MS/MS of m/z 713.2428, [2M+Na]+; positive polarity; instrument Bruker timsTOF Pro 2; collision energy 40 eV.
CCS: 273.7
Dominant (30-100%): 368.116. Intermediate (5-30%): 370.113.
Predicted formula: C16H19N5O2S. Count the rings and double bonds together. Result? 10.
